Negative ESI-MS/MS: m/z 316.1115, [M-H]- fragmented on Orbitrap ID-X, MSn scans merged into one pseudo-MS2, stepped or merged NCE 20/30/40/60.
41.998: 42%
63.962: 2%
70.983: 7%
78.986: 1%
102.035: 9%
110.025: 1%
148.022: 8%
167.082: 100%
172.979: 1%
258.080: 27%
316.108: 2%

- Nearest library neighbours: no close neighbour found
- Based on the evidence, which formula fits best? C16H19N3O2S
- What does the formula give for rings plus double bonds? 9
- Any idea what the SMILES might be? NC(=O)C1CCCCC1NC(=O)Cc1nsc2ccccc12
